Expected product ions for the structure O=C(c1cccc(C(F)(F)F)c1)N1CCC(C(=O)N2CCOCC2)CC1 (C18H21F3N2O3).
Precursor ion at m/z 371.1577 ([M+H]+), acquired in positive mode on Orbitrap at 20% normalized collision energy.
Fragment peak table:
# +++ (over 30%)
88.0756 [C4H10NO+] 256.0944 [C13H13F3NO+] 284.0896 [C14H13F3NO2+] 371.1574 [C18H22F3N2O3+]
# ++ (5 to 30%)
173.0213 [C8H4F3O+]
# + (up to 5%)
181.1338 [C10H17N2O+]
